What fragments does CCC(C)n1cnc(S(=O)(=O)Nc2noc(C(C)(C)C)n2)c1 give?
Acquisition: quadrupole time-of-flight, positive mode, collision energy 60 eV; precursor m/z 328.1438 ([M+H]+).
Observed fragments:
strong (>30%): 98.060 130.992 67.029 87.001
medium (5-30%): 115.055 142.099 96.081 107.060 133.077 77.038 114.091 105.033 108.067 103.055 70.065 126.092 114.997 82.065 94.065 194.085
Collision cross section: 182.5
